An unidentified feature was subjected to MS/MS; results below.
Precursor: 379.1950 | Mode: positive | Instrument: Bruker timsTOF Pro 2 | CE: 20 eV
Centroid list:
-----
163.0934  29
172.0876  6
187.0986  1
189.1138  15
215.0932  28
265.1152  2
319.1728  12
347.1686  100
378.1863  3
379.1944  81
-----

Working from [M+H]+: M = 379.1950 - 1.0073 = 378.1877 Da.
Taking C19H24F2N4O2 from the 73 candidates at 10 ppm (+2.6 ppm error, RDBE 9).
Main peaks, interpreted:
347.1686 C18H21F2N4O+, loss of methanol (CH4O)
319.1728 C17H21F2N4+, loss of C2H4O2
215.0932 C11H11N4O+, loss of C8H14F2O
189.1138 C10H13N4+, loss of C9H12F2O2
163.0934 C8H13F2O+, loss of C11H12N4O
Note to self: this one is COC1(C(=O)Nc2cccc(Nc3cnn(C)c3)c2)CCC(C(F)F)CC1, C19H24F2N4O2.
